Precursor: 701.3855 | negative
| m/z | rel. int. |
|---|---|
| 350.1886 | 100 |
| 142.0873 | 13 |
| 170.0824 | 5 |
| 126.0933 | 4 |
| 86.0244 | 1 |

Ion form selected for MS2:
[2M-H]-
Formula:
C18H26FN3O3
Determine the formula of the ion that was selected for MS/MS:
C36H51F2N6O6-
Does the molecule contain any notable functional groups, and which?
carboxylic acid; amide; tertiary amine; aniline nitrogen; benzene ring; piperazine; aryl fluoride
Report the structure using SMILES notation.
CCC(C)N(CC(=O)O)CC(=O)N1CCN(c2ccccc2F)CC1
Which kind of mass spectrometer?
Bruker timsTOF Pro 2
Which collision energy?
20/40/60 eV combined
CCS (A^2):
261.4
